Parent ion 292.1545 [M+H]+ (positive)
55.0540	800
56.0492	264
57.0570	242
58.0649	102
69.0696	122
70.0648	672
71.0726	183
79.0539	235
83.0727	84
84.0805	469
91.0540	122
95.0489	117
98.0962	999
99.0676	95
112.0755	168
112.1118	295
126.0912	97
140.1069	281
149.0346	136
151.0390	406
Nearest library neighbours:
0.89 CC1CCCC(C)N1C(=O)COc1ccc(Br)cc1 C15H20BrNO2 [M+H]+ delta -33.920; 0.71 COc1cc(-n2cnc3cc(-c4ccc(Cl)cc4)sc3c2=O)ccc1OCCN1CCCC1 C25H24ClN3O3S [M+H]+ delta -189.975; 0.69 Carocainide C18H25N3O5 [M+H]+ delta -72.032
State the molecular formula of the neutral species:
C16H21NO4
Annotation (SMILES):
CC1CCCC(C)N1C(=O)COc1ccc(C(=O)O)cc1
Instrument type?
Orbitrap ID-X
Collision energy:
NCE 60%
